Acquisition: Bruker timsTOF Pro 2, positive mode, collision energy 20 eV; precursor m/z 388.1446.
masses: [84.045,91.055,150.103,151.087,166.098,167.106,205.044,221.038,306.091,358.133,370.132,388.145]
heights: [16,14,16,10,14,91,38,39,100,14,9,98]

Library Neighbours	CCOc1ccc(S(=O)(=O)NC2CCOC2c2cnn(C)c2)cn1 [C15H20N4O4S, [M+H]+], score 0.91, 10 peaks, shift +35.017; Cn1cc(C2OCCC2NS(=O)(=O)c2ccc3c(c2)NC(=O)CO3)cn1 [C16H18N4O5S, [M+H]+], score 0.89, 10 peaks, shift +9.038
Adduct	[M+H]+
Formula	C18H21N5O3S
Precursor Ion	C18H22N5O3S+
Neutral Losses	CH2O (formaldehyde) to 358.133
Diagnostic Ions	91.055 = benzyl/tropylium
Groups	sulfonamide, benzene ring, pyrazole
Name	1-benzyl-N-[(2R,3S)-2-(1-methyl-1H-pyrazol-4-yl)oxolan-3-yl]-1H-pyrazole-4-sulfonamide
Smiles	Cn1cc(C2OCCC2NS(=O)(=O)c2cnn(Cc3ccccc3)c2)cn1
